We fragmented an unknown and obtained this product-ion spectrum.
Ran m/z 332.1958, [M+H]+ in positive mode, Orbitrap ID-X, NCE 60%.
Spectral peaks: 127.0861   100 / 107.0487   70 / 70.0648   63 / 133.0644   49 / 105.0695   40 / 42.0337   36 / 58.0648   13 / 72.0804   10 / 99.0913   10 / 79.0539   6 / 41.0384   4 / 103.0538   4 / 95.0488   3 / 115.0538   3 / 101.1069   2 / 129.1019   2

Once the [M+H]+ adduct is accounted for, M = 332.1958 - 1.0073 = 331.1885 Da.
Formula: C18H25N3O3, -3.2 ppm, RDBE 8 (one of 13 candidates at 5 ppm).
Explaining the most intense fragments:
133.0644 C9H9O+, loss of C9H17N3O2
127.0861 C6H11N2O+, loss of C12H15NO2
107.0487 C7H7O+, loss of C11H19N3O2
105.0695 C8H9+, loss of C10H17N3O3
70.0648 C4H8N+, loss of C14H18N2O3
Which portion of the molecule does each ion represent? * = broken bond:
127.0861 *N1CC(=O)N(C)C(C)C1
107.0487 *COc1ccc(*)cc1
70.0648 *CC(C)N(*)C
With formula C18H25N3O3, the structure that explains the spectrum is O=C(NC1CC1c1ccc(OCC)cc1)N1CC(=O)N(C)C(C)C1.
Isomers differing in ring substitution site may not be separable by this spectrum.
